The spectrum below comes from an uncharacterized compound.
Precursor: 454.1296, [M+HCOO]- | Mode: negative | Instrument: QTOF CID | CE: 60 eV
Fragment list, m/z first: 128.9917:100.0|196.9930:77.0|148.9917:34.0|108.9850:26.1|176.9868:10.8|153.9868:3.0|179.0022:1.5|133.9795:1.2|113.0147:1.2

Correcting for [M+HCOO]-, the parent compound comes out at 454.1296 - 44.9982 = 409.1314 Da.
160 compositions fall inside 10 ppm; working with C18H21ClFN5O3 (-0.7 ppm; RDBE 10).
Working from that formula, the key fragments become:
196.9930 C8H3ClFN2O-, loss of C11H19N3O4
148.9917 C7H2ClN2-, loss of C12H20FN3O5
128.9917 C6H3ClF-, loss of C13H19N5O5
108.9850 C6H2Cl-, loss of C13H20FN5O5
The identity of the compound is o1nc(CNC(=O)CNC(=O)NCC2CCCC2)nc1-c1ccc(Cl)cc1F, formula C18H21ClFN5O3.
